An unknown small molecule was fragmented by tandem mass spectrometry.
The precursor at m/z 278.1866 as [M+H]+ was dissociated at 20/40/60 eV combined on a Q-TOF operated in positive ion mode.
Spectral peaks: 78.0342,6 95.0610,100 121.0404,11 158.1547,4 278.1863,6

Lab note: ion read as [M+H]+, so M = 278.1866 - 1.0073 = 277.1793 Da.
Neutral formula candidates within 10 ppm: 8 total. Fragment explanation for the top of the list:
C15H23N3O2 +1.1 ppm, 100%
C8H23N9S -1.4 ppm, 86%
C13H28NO3P -4.9 ppm, 95%
The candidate C15H23N3O2 wins on explained fragment intensity; error +1.1 ppm, RDBE 6.
Reading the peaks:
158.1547 C9H20NO+, loss of C6H4N2O
121.0404 C6H5N2O+, loss of C9H19NO
95.0610 C5H7N2+, loss of C10H17NO2
78.0342 C5H4N+, loss of C10H20N2O2
Fragment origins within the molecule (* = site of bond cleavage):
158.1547 *NC(C)(CO)C1CCCCC1
121.0404 *C(=O)Nc1ccncc1
95.0610 *Nc1ccncc1
78.0342 *c1ccncc1
The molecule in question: 1-(2-cyclohexyl-1-hydroxypropan-2-yl)-3-(pyridin-4-yl)urea (C15H23N3O2), SMILES CC(CO)(NC(=O)Nc1ccncc1)C1CCCCC1.
